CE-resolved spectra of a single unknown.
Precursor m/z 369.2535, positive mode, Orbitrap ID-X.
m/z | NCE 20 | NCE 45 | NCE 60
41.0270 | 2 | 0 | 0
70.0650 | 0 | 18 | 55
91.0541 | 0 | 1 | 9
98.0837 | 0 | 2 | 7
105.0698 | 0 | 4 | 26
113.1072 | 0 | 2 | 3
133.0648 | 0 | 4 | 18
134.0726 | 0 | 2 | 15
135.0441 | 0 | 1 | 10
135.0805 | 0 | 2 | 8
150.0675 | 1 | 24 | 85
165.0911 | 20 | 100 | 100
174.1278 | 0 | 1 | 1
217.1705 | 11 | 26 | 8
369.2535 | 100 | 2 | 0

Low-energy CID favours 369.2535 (C23H33N2O2+), whereas high-energy CID favours 165.0911 (C10H13O2+).
ADDUCT	[M+H]+
FRAGMENTS	217.1705 C14H21N2+, 165.0911 C10H13O2+, 150.0675 C9H10O2+, 134.0726 C9H10O+, 133.0648 C9H9O+, 105.0698 C8H9+, 70.0650 C4H8N+
FORMULA	C23H32N2O2
CLASS	Benzenoids > Benzene and substituted derivatives > Phenylpropylamines
SMILES	COc1ccc(CCN2CCN(CCCc3ccccc3)CC2)cc1OC
NAME	Cutamesine
